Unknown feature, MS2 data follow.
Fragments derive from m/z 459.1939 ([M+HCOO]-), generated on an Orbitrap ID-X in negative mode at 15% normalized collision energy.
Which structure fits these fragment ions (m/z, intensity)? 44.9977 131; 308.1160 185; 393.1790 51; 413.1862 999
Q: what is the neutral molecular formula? C23H27FN2O4
Which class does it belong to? Benzenoids > Benzene and substituted derivatives > Benzoic acids and derivatives
Functional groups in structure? amide; alcohol; benzene ring; aryl fluoride
Write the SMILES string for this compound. c1c(C(=O)NC2CCC(O)CC2)cc(F)c(NC(C)=O)c1OC(C)c1ccccc1
